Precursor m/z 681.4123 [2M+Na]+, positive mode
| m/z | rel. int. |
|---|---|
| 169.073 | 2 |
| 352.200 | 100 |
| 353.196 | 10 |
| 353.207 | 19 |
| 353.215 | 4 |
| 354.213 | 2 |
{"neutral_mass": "329.2103", "formula": "C19H27N3O2", "fragments": "352.200 C19H27N3NaO2+", "instrument": "Bruker timsTOF Pro 2", "collision_energy": "stepped 20/40/60 eV", "ccs": "265.9"}
